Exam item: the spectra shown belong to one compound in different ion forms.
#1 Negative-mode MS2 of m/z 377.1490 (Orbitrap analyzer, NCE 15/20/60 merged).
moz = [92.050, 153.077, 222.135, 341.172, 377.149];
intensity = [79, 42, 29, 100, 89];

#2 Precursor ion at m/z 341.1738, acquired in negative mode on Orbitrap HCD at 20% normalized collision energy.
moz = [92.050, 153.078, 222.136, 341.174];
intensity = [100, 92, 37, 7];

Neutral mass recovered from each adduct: 342.1796 from 377.1490 as [M+Cl]-, 342.1811 from 341.1738 as [M-H]-.
- What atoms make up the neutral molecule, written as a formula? C17H22N6O2
- Fragment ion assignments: from the [M-H]- precursor, 222.136 C10H16N5O-; 92.050 C6H6N-
- Give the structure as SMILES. CN(C)c1nc(N2CCOCC2)ncc1NC(=O)Nc1ccccc1
